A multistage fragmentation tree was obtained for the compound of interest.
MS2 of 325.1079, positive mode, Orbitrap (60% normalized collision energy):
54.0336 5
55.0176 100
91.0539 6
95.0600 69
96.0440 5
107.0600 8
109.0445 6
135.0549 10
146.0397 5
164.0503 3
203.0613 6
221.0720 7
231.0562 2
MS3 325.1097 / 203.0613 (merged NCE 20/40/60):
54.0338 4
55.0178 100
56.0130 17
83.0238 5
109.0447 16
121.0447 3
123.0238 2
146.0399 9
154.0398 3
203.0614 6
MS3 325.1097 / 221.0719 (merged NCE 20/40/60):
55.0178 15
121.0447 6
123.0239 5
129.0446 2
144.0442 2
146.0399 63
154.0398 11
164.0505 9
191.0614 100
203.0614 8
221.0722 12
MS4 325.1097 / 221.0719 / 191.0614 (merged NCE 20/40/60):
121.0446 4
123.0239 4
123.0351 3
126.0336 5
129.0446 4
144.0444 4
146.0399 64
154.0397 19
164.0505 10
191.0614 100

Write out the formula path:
C17H14FN4O2+, minus C6H6N2O gives C11H8FN2O+
1. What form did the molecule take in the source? [M+H]+
2. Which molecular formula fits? C17H13FN4O2
3. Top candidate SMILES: O=C(Cn1cnc(-c2ccc(F)cc2)cc1=O)Nc1ccccn1
